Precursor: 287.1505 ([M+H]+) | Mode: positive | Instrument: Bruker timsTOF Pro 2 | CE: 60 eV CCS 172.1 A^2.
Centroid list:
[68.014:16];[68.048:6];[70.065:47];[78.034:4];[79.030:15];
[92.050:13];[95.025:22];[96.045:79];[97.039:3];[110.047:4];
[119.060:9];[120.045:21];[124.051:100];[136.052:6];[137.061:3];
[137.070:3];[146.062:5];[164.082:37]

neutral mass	286.1430
precursor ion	C15H19N4O2+
fragments	164.082 C8H10N3O+; 124.051 C5H6N3O+; 120.045 C7H6NO+; 96.045 C5H6NO+; 95.025 C4H3N2O+; 92.050 C6H6N+; 79.030 C4H3N2+; 70.065 C4H8N+
diagnostic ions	70.065 = pyrrolinium (proline/pyrrolidine immonium)
formula	C15H18N4O2
groups	aniline nitrogen, pyridine, pyrrolidine, pyrimidine
smiles	CCOc1cc(N2CCC(Oc3ccncc3)C2)ncn1
name	4-ethoxy-6-[3-(pyridin-4-yloxy)pyrrolidin-1-yl]pyrimidine
